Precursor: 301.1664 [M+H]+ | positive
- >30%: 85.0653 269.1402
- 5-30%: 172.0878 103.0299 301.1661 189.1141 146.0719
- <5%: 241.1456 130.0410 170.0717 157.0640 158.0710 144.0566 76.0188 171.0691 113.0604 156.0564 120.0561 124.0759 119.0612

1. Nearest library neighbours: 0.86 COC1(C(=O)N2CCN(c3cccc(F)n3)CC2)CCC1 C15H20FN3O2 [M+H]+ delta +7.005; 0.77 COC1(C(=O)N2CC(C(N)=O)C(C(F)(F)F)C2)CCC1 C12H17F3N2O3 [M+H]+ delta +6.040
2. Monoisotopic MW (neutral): 300.1586
3. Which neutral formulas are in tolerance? C9H20N10S (-0.6 ppm), C16H20N4O2 (+1.7 ppm), C16H28OS2 (+3.2 ppm); 26 CHNOPSFCl formulas within 10 ppm
4. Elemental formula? C16H20N4O2
5. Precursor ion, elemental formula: C16H21N4O2+
6. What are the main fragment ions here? 269.1402 C15H17N4O+; 241.1456 C14H17N4+; 189.1141 C10H13N4+; 172.0878 C10H10N3+; 146.0719 C8H8N3+; 103.0299 C6H3N2+; 85.0653 C5H9O+
7. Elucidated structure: COC1(C(=O)N2CCN(c3cccc(C#N)n3)CC2)CCC1
8. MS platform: Bruker timsTOF Pro 2
9. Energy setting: 20/40/60 eV combined
10. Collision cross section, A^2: 164.9
